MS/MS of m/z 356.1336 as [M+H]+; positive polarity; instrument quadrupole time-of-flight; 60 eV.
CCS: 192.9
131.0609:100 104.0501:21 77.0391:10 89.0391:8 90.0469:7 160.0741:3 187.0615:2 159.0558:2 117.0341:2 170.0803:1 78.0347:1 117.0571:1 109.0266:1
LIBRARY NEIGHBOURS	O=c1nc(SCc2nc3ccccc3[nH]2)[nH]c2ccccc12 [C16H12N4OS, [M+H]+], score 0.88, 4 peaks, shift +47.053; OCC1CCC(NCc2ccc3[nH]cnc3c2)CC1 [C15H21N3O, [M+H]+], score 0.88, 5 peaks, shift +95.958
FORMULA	C15H16F3N5O2
SMILES	CC1C(C(F)(F)F)OCCN1C(=O)Cc1ccc(-n2cnnn2)cc1
